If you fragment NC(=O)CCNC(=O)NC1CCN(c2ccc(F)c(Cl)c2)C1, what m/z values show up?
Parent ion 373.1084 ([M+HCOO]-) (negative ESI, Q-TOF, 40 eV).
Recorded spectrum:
> 87.0553 999 <C3H7N2O->,
> 144.0019 305 <C6H4ClFN->,
> 238.0566 266 <C11H10ClFN3->,
> 256.0600 113,
> 256.0659 777 <C11H12ClFN3O->
